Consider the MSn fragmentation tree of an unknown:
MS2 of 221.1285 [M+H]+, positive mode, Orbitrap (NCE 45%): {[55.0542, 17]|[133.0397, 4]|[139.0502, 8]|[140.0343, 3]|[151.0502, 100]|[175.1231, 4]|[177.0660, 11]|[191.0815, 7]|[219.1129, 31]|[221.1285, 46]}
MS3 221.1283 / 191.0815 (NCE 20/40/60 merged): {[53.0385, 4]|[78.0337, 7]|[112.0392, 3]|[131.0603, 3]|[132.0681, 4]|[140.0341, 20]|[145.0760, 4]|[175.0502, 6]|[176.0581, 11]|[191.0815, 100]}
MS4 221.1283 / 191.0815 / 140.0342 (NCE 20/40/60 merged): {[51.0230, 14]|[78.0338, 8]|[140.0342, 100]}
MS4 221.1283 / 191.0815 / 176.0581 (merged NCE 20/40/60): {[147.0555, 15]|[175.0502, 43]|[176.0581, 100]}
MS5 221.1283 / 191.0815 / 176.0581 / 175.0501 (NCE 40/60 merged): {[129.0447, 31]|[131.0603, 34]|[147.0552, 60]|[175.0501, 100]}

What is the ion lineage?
C12H17N2O2+, minus C2H6 gives C10H11N2O2+, minus CH3 gives C9H8N2O2+, minus H gives C9H7N2O2+
{"formula": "C12H16N2O2", "smiles": "CC1CCN(c2ccc(C(=O)O)cn2)CC1"}
